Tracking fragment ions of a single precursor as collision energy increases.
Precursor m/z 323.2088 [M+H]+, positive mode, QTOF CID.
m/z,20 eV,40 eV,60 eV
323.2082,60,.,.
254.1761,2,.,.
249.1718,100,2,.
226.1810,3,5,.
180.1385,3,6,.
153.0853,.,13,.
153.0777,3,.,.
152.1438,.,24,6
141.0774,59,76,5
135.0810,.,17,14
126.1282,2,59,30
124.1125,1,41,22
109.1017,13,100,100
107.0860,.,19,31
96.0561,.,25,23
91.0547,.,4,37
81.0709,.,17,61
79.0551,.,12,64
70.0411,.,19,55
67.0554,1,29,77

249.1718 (C13H21N4O+) rules the low-energy spectrum, and 109.1017 (C8H13+) rules the high-energy one.
Question: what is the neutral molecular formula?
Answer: C16H26N4O3
Question: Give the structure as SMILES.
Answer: n1cncn1C(C)C(=O)NC(C(=O)OCC)C1CCCCCC1
Question: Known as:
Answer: ethyl 2-cycloheptyl-2-[2-(1H-1,2,4-triazol-1-yl)propanamido]acetate
